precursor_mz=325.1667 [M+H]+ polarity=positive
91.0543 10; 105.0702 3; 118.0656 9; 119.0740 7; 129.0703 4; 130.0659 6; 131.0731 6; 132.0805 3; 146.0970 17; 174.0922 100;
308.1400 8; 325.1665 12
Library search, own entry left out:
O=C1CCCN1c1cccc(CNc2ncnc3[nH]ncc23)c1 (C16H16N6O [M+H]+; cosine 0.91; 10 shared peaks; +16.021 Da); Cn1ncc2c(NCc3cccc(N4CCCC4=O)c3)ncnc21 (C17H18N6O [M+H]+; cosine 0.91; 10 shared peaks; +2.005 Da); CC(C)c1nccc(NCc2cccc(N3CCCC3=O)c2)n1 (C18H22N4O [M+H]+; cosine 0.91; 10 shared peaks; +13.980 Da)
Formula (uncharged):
C18H20N4O2
Annotate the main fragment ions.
308.1400 C18H18N3O2+; 174.0922 C11H12NO+; 146.0970 C10H12N+; 118.0656 C8H8N+; 91.0543 C7H7+
Rings/DBs:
11
Suggested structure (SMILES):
O=C(NCc1cccc(N2CCCC2=O)c1)c1cc(C2CC2)[nH]n1
Which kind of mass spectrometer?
Bruker timsTOF Pro 2
Collision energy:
20/40/60 eV combined
CCS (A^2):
178.7
